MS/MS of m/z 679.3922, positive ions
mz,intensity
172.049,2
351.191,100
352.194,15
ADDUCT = [2M+Na]+
NEUTRAL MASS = 328.2012
FORMULA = C17H24N6O
SMILES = Cc1ccnc(C(=O)NCC2CCCN(C)C2c2ccnn2C)n1
INSTRUMENT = Bruker timsTOF Pro 2
COLLISION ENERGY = 60 eV
CCS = 259.8
